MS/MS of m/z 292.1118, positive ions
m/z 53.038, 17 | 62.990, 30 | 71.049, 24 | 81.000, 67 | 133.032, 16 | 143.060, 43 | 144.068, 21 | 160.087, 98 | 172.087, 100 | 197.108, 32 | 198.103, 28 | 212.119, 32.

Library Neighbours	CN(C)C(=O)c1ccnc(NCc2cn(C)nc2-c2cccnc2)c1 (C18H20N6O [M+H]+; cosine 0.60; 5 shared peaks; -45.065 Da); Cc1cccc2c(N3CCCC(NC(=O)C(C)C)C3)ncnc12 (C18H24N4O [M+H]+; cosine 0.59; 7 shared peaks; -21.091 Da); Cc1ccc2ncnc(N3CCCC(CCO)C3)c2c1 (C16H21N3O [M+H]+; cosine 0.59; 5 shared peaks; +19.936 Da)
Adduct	[M+H]+
Neutral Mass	291.1041
Formula	C14H17N3O2S
Precursor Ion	C14H18N3O2S+
Fragments	197.108 C13H13N2+, 172.087 C10H10N3+, 160.087 C9H10N3+, 143.060 C9H7N2+, 81.000 CH5O2S+
Smiles	Cc1ccc2ncnc(NCC3(S(C)(=O)=O)CC3)c2c1
Instrument	Orbitrap ID-X
Collision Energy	60% (normalized)
